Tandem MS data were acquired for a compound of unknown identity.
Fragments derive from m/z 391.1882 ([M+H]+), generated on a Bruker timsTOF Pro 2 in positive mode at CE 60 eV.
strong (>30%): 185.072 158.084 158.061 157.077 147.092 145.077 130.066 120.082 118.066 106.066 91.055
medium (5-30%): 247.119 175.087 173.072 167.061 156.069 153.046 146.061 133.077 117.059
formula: C21H22N6O2
smiles: CCNC(=O)N1CCc2ccc(NC(=O)c3cn(-c4cccc(C)c4)nn3)cc21
